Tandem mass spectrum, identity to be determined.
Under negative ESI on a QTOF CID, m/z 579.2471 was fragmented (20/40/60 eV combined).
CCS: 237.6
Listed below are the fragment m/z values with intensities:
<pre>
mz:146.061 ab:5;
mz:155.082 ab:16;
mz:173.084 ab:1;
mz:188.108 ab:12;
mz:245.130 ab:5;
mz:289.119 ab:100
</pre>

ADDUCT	[2M-H]-
FORMULA	C15H18N2O4
SMILES	CNC(=O)C1(C(=O)N(C)Cc2ccc(C(=O)O)cc2)CC1
